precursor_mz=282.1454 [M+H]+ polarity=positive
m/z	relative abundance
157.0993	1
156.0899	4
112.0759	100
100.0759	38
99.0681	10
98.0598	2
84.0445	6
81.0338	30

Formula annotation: C13H19N3O4
What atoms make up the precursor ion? C13H20N3O4+
Main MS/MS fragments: 112.0759 C6H10NO+, 100.0759 C5H10NO+, 99.0681 C5H9NO+, 84.0445 C4H6NO+, 81.0338 C5H5O+
Marker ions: 100.0759 = methylene-morpholinium
Sum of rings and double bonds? 6
Notes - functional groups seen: amide, tertiary amine, morpholine, furan
Structure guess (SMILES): CC1OCCN(CC(=O)NCc2ccco2)C1C(N)=O
Instrument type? Bruker timsTOF Pro 2
Collision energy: 40 eV
CCS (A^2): 165.4
